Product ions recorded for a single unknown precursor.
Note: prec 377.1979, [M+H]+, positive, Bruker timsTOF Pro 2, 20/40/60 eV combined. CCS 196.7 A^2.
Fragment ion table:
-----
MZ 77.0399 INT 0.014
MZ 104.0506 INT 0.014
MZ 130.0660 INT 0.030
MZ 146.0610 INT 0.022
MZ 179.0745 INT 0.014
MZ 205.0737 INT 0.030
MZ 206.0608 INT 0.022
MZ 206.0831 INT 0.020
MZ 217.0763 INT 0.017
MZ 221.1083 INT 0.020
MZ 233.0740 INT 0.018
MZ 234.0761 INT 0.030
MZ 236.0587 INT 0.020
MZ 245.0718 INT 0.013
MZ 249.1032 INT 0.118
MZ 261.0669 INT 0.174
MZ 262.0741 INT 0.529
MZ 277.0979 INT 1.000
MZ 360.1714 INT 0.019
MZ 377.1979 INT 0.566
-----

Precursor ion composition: C22H25N4O2+. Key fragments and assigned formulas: 277.0979 C17H13N2O2+, 262.0741 C16H10N2O2+, 261.0669 C16H9N2O2+, 249.1032 C16H13N2O+. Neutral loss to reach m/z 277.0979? C5H12N2. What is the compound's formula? C22H24N4O2. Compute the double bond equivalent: 13. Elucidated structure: C1CCNC1CNC(=O)c1cn(-c2ccccc2)nc1-c1ccccc1OC.
